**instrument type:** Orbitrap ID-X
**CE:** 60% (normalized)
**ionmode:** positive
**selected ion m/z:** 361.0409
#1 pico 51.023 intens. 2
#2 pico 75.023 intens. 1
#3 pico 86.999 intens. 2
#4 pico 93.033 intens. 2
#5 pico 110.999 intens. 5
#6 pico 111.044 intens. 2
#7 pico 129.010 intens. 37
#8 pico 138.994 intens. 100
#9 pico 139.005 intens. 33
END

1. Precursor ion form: [M+H]+
2. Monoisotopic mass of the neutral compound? 360.0335
3. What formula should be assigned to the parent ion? C17H14ClN2O3S+
4. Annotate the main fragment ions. 138.994 C7H4ClO+; 110.999 C6H4Cl+
5. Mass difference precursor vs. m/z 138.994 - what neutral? C10H10N2O2S
6. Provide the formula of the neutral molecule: C17H13ClN2O3S
7. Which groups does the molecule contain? thioether; benzene ring; imidazole; aryl chloride
8. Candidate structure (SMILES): CSc1nc2cc3c(cc2n1C(=O)c1cccc(Cl)c1)OCCO3
